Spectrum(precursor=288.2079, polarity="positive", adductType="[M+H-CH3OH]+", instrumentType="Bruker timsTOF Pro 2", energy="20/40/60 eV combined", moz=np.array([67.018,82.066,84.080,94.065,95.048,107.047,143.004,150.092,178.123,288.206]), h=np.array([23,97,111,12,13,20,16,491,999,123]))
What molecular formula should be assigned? C18H29N3O2
Give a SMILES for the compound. COC1(CC(=O)N2CCCC2Cn2ccnc2C(C)C)CCC1
